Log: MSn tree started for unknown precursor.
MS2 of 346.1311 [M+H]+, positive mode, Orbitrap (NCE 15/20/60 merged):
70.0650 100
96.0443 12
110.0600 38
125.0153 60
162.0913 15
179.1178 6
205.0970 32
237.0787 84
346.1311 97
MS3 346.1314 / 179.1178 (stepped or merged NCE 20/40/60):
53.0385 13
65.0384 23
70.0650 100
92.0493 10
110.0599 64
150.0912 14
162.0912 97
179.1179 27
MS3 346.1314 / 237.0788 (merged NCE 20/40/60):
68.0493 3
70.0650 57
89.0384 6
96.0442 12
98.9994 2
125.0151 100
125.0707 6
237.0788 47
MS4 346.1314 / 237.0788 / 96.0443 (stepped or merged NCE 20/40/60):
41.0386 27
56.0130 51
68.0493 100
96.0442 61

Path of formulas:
C18H21ClN3O2+, minus C8H6ClNO gives C10H15N2O+
C18H21ClN3O2+, minus C6H7NO gives C12H14ClN2O+, minus C7H8ClN gives C5H6NO+
formula: C18H20ClN3O2
smiles: O(c1ccc(C)cn1)C1CCN(C(=O)NCc2ccc(Cl)cc2)C1
